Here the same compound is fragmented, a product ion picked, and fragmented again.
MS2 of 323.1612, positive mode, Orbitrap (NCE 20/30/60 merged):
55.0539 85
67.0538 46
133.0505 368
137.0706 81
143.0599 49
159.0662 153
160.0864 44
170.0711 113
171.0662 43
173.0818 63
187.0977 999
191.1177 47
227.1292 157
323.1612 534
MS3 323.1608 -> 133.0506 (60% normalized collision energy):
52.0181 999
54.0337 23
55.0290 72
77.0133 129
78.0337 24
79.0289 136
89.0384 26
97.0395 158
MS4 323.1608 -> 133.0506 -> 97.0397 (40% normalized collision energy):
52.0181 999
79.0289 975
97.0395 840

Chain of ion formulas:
C17H19N6O+ -(C11H14N2O)-> C6H5N4+
{"adduct": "[M+H]+", "formula": "C17H18N6O", "smiles": "O(CC1CCN(c2nccnc2C#N)C1)c1ccc(C2CC2)nn1"}
